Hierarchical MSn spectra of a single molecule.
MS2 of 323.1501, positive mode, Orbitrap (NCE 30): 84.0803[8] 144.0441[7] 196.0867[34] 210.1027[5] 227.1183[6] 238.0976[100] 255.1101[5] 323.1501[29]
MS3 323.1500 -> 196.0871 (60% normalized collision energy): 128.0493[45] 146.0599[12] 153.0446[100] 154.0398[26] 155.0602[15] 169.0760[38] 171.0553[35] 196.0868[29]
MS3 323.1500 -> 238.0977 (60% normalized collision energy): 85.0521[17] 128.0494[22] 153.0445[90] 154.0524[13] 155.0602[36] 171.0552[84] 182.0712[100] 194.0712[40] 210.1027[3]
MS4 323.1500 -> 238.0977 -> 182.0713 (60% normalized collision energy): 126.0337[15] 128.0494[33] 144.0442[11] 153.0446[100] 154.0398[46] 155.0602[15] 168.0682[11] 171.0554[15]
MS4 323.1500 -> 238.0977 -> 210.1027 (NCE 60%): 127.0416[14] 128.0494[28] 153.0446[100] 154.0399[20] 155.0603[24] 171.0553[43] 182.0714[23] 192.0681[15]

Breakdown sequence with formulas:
C18H19N4O2+ -(C6H9NO2)-> C12H10N3+
C18H19N4O2+ -(C4H7NO)-> C14H12N3O+ -(C3H4O)-> C11H8N3+
C18H19N4O2+ -(C4H7NO)-> C14H12N3O+ -(CO)-> C13H12N3+
ADDUCT	[M+H]+
FORMULA	C18H18N4O2
SMILES	N#Cc1cc2ccccc2nc1N1CCOC(C(=O)NC2CC2)C1
